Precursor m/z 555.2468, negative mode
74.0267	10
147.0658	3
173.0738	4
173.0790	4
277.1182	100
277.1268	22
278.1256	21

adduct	[2M-H]-
neutral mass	278.1267
formula	C14H18N2O4
fragments	277.1182 C14H17N2O4-; 173.0738 C10H9N2O-; 74.0267 C2H4NO2-
groups	carboxylic acid, amide, methoxy, aniline nitrogen, benzene ring
smiles	COc1cccc2c1N(CC(=O)NCC(=O)O)CCC2
name	2-[2-(8-methoxy-1,2,3,4-tetrahydroquinolin-1-yl)acetamido]acetic acid
instrument	Bruker timsTOF Pro 2
collision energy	stepped 20/40/60 eV
ccs	226.1
